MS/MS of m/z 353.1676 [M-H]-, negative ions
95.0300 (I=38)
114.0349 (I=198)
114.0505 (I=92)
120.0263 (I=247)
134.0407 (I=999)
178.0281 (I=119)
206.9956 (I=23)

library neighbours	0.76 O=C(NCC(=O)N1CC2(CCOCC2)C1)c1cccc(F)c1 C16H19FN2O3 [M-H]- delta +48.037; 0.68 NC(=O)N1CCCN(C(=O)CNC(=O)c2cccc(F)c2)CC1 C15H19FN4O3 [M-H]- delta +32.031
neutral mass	354.1744
formula	C21H23FN2O2
smiles	O=C(NCC(=O)N1CCC(Cc2ccccc2)CC1)c1ccc(F)cc1
instrument	Bruker timsTOF Pro 2
collision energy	60 eV
ccs	187.6
